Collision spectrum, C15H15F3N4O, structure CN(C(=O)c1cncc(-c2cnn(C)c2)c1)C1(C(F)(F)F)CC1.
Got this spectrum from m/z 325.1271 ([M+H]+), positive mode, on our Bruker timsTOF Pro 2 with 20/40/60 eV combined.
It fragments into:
{116.050 2.1 | 131.061 4.0 | 144.057 2.6 | 158.072 14.4 (C9H8N3+) | 159.080 24.4 | 188.083 7.5 (C10H10N3O+) | 214.097 2.2 | 215.096 2.2 | 295.081 3.9 (C13H10F3N4O+) | 296.097 2.9 | 325.129 100.0 (C15H16F3N4O+)}
